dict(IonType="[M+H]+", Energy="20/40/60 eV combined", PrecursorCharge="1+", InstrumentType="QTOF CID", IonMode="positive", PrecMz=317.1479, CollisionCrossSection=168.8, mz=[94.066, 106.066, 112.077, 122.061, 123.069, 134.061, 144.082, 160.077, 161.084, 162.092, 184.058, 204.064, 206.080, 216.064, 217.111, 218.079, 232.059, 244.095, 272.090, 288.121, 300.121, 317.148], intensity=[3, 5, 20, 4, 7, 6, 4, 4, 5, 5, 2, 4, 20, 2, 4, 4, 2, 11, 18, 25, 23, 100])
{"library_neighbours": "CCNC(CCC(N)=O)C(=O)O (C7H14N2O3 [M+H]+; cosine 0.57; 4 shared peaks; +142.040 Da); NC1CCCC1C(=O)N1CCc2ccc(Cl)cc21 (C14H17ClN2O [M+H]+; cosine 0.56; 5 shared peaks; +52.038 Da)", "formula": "C15H19F3N2O2", "neutral_losses": "H3N (ammonia) to 300.121", "groups": "lactam; aniline nitrogen; benzene ring; trifluoromethyl", "smiles": "Cc1ccc(NC2CCNC(=O)CC2)c(OCC(F)(F)F)c1"}
